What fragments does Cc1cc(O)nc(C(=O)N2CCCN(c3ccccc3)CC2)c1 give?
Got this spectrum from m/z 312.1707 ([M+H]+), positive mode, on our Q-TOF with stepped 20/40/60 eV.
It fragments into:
tall (over 30%): 108.0449 [C6H6NO+]; 136.0397 [C7H6NO2+]; 193.0978 [C10H13N2O2+]; 219.1134 [C12H15N2O2+]; 312.1716 [C18H22N3O2+] | medium (5 to 30%): 80.0503 [C5H6N+]; 106.0658 [C7H8N+]; 117.0545; 132.0814 [C9H10N+]; 134.0605; 134.0971 [C9H12N+]; 135.0564 [C7H7N2O+]; 162.0556 [C9H8NO2+]; 165.0665 [C8H9N2O2+]; 179.0818 [C9H11N2O2+]; 191.0820 [C10H11N2O2+]
